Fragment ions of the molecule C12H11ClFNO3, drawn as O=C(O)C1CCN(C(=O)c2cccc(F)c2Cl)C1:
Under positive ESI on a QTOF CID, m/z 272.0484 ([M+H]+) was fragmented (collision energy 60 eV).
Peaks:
	mass_to_charge: 74.016 y: 7
	mass_to_charge: 93.014 y: 6 assignment: C6H2F+
	mass_to_charge: 94.021 y: 5 assignment: C6H3F+
	mass_to_charge: 108.985 y: 45
	mass_to_charge: 128.991 y: 100 assignment: C6H3ClF+
	mass_to_charge: 147.002 y: 2
	mass_to_charge: 156.992 y: 35
CCS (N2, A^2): 153.3
